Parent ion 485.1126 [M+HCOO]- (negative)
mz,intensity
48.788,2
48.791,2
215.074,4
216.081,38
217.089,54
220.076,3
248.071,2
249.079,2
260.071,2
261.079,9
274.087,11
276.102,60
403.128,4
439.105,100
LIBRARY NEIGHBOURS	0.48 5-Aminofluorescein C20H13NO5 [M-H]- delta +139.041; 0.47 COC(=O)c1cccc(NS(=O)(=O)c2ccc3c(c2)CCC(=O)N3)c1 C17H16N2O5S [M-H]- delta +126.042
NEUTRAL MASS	440.1139
CANDIDATE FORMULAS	C17H24F3N2O4PS (-0.6 ppm), C23H21ClN2O5 (+1.1 ppm), C27H15F3N2O (+1.7 ppm), C13H21FN6O8S (+4.2 ppm); 143 CHNOPSFCl formulas within 5 ppm
FORMULA	C23H21ClN2O5
FRAGMENTS	439.105 C23H20ClN2O5-, 217.089 C16H11N-, 216.081 C16H10N-
CLASS	Alkaloids and derivatives / Harmala alkaloids
SMILES	COC(=O)c1ccc(C2c3[nH]c4ccccc4c3CC(C(=O)OC)N2C(=O)CCl)cc1
NAME	RSL3
INSTRUMENT	Orbitrap ID-X, MSn scans merged into one pseudo-MS2
COLLISION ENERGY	NCE 15/20/40/60 merged
